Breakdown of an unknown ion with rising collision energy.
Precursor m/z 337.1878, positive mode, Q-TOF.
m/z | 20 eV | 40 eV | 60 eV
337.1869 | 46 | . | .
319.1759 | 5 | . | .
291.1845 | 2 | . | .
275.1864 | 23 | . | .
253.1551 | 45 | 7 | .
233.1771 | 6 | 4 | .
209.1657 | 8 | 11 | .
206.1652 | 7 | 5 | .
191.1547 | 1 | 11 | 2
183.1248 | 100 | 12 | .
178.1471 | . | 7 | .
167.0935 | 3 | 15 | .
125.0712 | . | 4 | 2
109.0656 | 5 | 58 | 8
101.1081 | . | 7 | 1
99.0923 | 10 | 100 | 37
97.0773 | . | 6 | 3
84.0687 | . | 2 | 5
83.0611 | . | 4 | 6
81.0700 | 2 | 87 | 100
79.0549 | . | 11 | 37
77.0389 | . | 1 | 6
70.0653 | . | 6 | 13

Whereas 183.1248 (C8H15N4O+) is the most intense fragment under gentle conditions, 81.0700 (C6H9+) prevails under harsh ones.
Adduct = [M+H]+
Fragments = 275.1864 C15H23N4O+; 253.1551 C13H21N2O3+; 209.1657 C12H21N2O+; 191.1547 C12H19N2+; 183.1248 C8H15N4O+; 167.0935 C7H11N4O+; 109.0656 C7H9O+; 99.0923 C5H11N2+
Formula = C16H24N4O4
Smiles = Cc1nc(CN2CCN(C(=O)C3(C(=O)O)CCCCC3)CC2)no1
